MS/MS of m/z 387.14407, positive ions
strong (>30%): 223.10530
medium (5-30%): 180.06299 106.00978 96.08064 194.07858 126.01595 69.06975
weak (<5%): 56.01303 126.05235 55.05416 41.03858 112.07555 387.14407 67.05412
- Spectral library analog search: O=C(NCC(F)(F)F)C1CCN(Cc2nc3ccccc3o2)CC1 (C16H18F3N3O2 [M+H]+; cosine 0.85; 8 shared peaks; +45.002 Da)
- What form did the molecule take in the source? [M+H]+
- Provide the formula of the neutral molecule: C17H18F4N4O2
- Which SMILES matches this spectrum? O=C(NCC(F)(F)F)C1CCN(Cc2noc(-c3ccc(F)cc3)n2)CC1
- Which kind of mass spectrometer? Orbitrap ID-X, MSn scans merged into one pseudo-MS2
- CE: NCE 20/30/40/60 merged
